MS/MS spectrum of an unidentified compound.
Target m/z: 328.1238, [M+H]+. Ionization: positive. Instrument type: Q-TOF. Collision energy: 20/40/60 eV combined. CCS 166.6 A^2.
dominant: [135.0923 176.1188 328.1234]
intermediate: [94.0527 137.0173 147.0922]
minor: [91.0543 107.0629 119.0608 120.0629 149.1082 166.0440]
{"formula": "C16H17N5OS", "smiles": "c1csc(-c2noc(CN3CCc4c(ncn4C4CC4)C3)n2)c1", "name": "5-({1-cyclopropyl-1H,4H,5H,6H,7H-imidazo[4,5-c]pyridin-5-yl}methyl)-3-(thiophen-2-yl)-1,2,4-oxadiazole"}
